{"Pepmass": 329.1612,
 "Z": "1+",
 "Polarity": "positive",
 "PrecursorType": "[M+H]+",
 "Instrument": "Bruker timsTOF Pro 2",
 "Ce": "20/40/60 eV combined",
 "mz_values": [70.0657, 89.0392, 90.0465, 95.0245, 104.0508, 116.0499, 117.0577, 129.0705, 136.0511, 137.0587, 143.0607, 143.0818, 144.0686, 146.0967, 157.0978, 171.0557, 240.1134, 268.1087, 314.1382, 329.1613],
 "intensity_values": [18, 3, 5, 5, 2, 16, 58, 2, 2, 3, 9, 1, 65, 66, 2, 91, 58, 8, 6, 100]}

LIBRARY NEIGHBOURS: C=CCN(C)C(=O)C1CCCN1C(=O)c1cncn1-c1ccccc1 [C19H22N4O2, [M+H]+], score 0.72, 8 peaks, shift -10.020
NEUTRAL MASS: 328.1535
FORMULA: C17H20N4O3
NEUTRAL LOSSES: CH3 (a methyl radical) to 314.1382
DIAGNOSTIC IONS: 70.0657 = pyrrolinium (proline/pyrrolidine immonium)
RDBE: 10
SMILES: CON(C)C(=O)C1CCCN1C(=O)c1cncn1-c1ccccc1
NAME: N-methoxy-N-methyl-1-(1-phenyl-1H-imidazole-5-carbonyl)pyrrolidine-2-carboxamide
